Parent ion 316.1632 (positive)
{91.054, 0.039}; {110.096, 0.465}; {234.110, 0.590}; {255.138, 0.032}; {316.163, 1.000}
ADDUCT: [M+H]+
NEUTRAL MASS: 315.1558
FORMULA: C15H20F3N3O
FRAGMENTS: 234.110 C11H15F3NO+, 110.096 C7H12N+, 91.054 C7H7+
SMILES: n1(C2CC3CCC(C2)N3C(=O)CCC(F)(F)F)cc(C)cn1
INSTRUMENT: Orbitrap ID-X
COLLISION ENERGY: NCE 20%
